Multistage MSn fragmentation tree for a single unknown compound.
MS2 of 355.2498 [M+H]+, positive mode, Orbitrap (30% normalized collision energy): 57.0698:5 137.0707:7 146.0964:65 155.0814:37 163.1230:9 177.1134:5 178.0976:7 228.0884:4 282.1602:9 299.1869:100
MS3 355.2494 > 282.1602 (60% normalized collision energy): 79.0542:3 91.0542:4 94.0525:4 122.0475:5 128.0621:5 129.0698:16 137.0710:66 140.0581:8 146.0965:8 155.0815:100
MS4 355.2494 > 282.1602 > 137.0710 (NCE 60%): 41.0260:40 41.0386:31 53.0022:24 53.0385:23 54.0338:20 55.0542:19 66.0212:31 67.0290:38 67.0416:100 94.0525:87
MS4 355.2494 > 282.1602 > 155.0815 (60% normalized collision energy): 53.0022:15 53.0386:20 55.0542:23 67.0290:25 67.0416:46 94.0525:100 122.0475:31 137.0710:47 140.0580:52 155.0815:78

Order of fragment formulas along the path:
C21H31N4O+ -(C4H11N)-> C17H20N3O+ -(C10H11N)-> C7H9N2O+
Q: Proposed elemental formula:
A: C21H30N4O
Q: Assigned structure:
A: CC(C)c1cc(C(=O)N2CC(N)C(c3ccccc3)C2)nn1C(C)(C)C
